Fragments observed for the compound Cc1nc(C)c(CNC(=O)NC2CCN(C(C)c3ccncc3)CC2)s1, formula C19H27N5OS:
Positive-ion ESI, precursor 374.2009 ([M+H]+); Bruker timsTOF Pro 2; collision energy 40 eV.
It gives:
HIGH, > 30 %: 232.1455 / 189.1387 / 126.0376 / 114.0374 / 106.0655
MID, 5–30 %: 169.0423 / 127.0870 / 84.0808
CCS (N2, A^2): 191.5
